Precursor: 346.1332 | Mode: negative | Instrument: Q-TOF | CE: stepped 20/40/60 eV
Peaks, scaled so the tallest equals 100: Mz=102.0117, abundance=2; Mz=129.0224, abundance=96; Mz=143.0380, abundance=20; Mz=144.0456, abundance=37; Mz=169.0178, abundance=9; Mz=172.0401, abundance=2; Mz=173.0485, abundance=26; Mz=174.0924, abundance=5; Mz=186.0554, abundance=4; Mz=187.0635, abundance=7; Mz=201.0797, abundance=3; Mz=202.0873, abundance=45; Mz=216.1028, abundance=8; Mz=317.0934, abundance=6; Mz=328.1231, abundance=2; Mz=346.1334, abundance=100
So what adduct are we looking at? [M-H]-. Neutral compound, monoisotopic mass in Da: 347.1401. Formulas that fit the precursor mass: C18H22ClN3O2 (+1.2 ppm), C15H26Cl2F3N (+3.0 ppm), C11H18F5N5O2 (+6.9 ppm), C15H22FNO7 (+7.0 ppm), C15H23ClF5N (-9.9 ppm); 63 CHNOPSFCl formulas within 10 ppm. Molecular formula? C18H22ClN3O2. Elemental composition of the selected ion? C18H21ClN3O2-. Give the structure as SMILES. CCOc1ccc(C2CC2NC(=O)Cn2nc(C)c(Cl)c2C)cc1. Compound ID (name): 2-(4-chloro-3,5-dimethyl-1H-pyrazol-1-yl)-N-[(1R,2S)-2-(4-ethoxyphenyl)cyclopropyl]acetamide.
